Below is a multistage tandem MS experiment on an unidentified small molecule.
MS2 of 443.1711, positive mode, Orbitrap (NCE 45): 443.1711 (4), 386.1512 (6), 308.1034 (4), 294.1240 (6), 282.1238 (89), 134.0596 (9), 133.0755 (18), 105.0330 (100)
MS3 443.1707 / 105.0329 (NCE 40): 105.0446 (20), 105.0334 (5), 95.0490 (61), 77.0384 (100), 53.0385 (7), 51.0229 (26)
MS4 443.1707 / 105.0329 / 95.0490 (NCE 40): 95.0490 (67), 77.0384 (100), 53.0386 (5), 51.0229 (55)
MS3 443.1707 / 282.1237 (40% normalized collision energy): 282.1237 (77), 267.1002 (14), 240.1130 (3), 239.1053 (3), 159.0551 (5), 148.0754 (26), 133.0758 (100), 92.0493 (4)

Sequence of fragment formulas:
C25H23N4O4+, minus C18H18N4O3 gives C7H5O+
C25H23N4O4+, minus C9H7NO2 gives C16H16N3O2+
Question: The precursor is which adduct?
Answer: [M+H]+
Question: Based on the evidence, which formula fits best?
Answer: C25H22N4O4
Question: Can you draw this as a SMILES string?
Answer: c1cc(OC)ccc1-n1c(C)nc2ccc(NC(=O)CNC(=O)c3ccccc3)cc2c1=O
